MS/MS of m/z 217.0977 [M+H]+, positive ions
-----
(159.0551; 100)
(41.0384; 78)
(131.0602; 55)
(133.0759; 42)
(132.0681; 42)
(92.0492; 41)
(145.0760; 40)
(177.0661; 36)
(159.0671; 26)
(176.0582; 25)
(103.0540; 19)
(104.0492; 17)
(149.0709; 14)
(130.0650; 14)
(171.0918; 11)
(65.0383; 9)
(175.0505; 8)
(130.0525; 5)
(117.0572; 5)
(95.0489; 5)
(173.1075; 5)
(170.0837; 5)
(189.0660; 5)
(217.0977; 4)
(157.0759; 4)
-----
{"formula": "C12H12N2O2", "fragments": "159.0551 C9H7N2O+, 133.0759 C8H9N2+, 132.0681 C8H8N2+, 131.0602 C8H7N2+, 41.0384 C3H5+", "smiles": "Cc1nc2cc(C(=O)O)ccc2n1C1CC1", "instrument": "Orbitrap ID-X", "collision_energy": "60% (normalized)"}
